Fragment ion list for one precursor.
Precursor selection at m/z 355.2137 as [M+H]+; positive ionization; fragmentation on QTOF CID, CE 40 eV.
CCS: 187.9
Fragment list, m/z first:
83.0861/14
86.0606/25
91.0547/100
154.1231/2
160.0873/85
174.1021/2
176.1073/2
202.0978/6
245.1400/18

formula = C20H26N4O2
smiles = C1C(C(=O)N2CCOCC2c2ncnn2Cc2ccccc2)CC1(C)C
name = 3-(1-benzyl-1H-1,2,4-triazol-5-yl)-4-(3,3-dimethylcyclobutanecarbonyl)morpholine
